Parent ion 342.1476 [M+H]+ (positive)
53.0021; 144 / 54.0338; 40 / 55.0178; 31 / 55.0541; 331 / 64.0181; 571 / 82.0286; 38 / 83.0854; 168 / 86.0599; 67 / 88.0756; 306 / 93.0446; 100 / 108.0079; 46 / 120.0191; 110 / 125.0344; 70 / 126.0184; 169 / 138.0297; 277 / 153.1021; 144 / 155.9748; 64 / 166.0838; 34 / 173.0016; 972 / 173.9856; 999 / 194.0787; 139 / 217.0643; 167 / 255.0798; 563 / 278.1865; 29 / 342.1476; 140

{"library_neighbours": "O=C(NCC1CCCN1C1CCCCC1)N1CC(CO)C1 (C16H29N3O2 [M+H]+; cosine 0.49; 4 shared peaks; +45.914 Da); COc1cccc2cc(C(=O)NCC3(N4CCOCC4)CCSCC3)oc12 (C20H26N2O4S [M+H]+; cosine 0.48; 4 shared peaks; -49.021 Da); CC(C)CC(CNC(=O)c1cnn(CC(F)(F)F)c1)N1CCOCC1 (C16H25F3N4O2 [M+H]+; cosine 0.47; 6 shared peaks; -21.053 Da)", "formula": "C15H23N3O4S", "fragments": "255.0798 C11H15N2O3S+, 217.0643 C8H13N2O3S+, 173.0016 C5H5N2O3S+, 88.0756 C4H10NO+, 83.0854 C6H11+, 64.0181 C4H2N+, 55.0541 C4H7+, 53.0021 C3HO+", "smiles": "O=C(NC1CCCCC1)c1cc(S(=O)(=O)N2CCOCC2)c[nH]1", "instrument": "Orbitrap ID-X, MSn scans merged into one pseudo-MS2", "collision_energy": "stepped or merged NCE 20/30/40/60"}
